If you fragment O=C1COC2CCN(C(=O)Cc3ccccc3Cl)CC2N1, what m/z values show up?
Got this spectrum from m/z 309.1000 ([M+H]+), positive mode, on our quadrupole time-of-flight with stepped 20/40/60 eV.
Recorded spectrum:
'70.066': 0.02 = C4H8N+; '80.050': 0.02 = C5H6N+; '82.066': 0.19 = C5H8N+; '89.039': 0.06 = C7H5+; '99.000': 0.03; '100.076': 0.03 = C5H10NO+;
'125.016': 1.00 = C7H6Cl+; '128.072': 0.02 = C6H10NO2+; '157.097': 0.59 = C7H13N2O2+; '309.100': 0.57 = C15H18ClN2O3+
